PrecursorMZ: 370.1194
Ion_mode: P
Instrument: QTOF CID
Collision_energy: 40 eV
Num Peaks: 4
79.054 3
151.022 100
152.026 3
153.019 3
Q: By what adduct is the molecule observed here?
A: [M+Na]+
Q: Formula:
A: C17H21N3O3S
Q: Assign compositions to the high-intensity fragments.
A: 153.019 C8H4NNaO+, 151.022 C8H7OS+
Q: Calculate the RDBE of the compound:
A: 9
Q: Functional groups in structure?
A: amide, thioether, benzene ring, morpholine
Q: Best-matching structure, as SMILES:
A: c1cc(C(=O)N2CCOCC2c2noc(C(C)C)n2)ccc1SC
